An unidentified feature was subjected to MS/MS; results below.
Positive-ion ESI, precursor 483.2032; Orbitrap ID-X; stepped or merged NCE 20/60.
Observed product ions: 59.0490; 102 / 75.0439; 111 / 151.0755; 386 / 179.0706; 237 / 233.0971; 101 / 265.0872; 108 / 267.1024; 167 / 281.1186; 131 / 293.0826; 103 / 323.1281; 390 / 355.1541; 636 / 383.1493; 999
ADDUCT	[M+H]+
FORMULA	C27H30O8
GROUPS	ester, ketone, methoxy, benzene ring
SMILES	CC=C(C)C(=O)OC1c2cc3c(c4c2C2(CO4)C(=O)C(OC)=C(OC)C=C2CC(C)C1C)OCO3
NAME	Heteroclitin D
